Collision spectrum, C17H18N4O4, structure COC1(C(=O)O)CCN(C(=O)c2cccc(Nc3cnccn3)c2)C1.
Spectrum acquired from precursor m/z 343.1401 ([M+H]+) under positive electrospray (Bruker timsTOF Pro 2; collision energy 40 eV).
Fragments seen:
strong (>30%): 170.072 [C10H8N3+] 198.067 [C11H8N3O+]
medium (5-30%): 143.061 [C9H7N2+]
weak (<5%): 169.064
